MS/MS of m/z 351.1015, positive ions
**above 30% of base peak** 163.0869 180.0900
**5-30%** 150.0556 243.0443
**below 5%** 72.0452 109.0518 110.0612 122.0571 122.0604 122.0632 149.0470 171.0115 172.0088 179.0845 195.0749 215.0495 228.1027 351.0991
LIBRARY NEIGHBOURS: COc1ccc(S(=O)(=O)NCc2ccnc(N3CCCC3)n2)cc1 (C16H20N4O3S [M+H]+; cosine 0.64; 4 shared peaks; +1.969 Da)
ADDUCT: [M+H]+
FORMULA: C16H18N2O5S
FRAGMENTS: 243.0443 C9H11N2O4S+, 180.0900 C9H12N2O2+, 163.0869 C9H11N2O+, 150.0556 C8H8NO2+, 122.0604 C7H8NO+, 109.0518 C6H7NO+
SMILES: CNC(=O)COc1cccc(NS(=O)(=O)c2cc(C)ccc2O)c1
NAME: 2-[3-(2-hydroxy-5-methylbenzenesulfonamido)phenoxy]-N-methylacetamide
INSTRUMENT: Bruker timsTOF Pro 2
COLLISION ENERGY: 20 eV
CCS: 175.6
